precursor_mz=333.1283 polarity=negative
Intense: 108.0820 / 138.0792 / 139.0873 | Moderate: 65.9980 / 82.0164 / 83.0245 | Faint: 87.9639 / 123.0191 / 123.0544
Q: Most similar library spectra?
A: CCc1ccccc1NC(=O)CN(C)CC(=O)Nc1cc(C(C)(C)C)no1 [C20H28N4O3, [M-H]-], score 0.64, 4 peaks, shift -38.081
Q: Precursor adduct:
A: [M-H]-
Q: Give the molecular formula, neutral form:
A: C17H22N2O3S
Q: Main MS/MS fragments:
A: 139.0873 C7H11N2O-, 138.0792 C7H10N2O-, 123.0544 C6H7N2O-, 123.0191 C5H3N2O2-, 108.0820 C7H10N-, 83.0245 C3H3N2O-, 82.0164 C3H2N2O-, 65.9980 C3NO-
Q: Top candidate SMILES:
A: c1(C)ccc(CS(=O)CC(=O)Nc2cc(C(C)(C)C)no2)cc1
Q: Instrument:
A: Bruker timsTOF Pro 2
Q: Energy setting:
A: 60 eV
Q: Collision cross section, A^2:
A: 189.4
